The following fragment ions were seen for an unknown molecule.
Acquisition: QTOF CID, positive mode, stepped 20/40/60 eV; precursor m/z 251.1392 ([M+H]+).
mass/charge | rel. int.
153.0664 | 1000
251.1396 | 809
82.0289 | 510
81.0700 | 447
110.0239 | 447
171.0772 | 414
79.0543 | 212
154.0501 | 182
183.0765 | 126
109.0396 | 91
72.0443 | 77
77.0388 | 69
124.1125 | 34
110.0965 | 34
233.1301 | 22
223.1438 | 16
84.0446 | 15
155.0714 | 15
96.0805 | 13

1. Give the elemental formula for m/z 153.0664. C7H9N2O2+
2. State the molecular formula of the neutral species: C13H18N2O3
3. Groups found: amide; morpholine
4. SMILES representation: Cc1cc(C(=O)N2CCOC3CCCCC32)on1
